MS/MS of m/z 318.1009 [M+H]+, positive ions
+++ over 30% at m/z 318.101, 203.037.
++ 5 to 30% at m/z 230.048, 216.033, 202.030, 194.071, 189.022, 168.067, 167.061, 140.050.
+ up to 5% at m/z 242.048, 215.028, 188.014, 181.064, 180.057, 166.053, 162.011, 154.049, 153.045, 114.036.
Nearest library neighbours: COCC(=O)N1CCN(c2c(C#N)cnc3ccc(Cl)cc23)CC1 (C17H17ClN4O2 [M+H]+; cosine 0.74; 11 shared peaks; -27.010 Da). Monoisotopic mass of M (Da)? 317.0931. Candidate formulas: C16H16ClN3O2 (+1.6 ppm), C13H17ClFN3O3 (-2.0 ppm), C13H20Cl2F3N (+3.6 ppm), C12H9F2N9 (-4.0 ppm), C9H15N7O4S (+9.5 ppm); 55 CHNOPSFCl formulas within 10 ppm. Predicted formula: C16H16ClN3O2. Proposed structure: COCC1CN(c2c(C#N)cnc3c(Cl)cccc23)CCO1. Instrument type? Bruker timsTOF Pro 2. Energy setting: 20/40/60 eV combined. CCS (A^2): 171.0.
